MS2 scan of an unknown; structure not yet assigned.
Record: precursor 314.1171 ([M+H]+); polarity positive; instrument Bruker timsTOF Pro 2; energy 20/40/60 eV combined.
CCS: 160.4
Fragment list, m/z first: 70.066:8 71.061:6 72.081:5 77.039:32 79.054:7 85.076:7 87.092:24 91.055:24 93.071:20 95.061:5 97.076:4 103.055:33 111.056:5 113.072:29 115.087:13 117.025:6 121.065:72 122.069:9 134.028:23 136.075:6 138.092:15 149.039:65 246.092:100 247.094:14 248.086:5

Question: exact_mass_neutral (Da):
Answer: 313.1096
Question: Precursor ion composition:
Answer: C13H20N3O4S+
Question: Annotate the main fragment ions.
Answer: 246.092 C9H16N3O3S+; 134.028 C4H8NO2S+; 121.065 C8H9O+; 113.072 C5H9N2O+; 103.055 C8H7+; 91.055 C7H7+; 87.092 C4H11N2+; 77.039 C6H5+
Question: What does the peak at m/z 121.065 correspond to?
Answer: C8H9O+
Question: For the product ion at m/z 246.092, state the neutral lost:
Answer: C4H4O
Question: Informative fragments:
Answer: 70.066 = pyrrolinium (proline/pyrrolidine immonium)
Question: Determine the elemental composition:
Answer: C13H19N3O4S
Question: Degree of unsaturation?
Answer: 6
Question: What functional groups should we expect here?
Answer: lactam, sulfonamide, piperazine, pyrrolidine, furan
Question: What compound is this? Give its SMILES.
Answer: N1CCN(S(=O)(=O)N2CCCC2c2ccco2)C(C)C1=O
